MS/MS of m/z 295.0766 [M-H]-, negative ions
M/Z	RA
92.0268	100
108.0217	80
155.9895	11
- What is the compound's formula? C13H16N2O4S
- What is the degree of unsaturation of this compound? 7
- Translate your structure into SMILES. CC(C)c1noc(C(C)S(=O)(=O)c2ccc(O)cc2)n1
- Instrument: Bruker timsTOF Pro 2
- CE: 40 eV
- CCS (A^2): 165.7
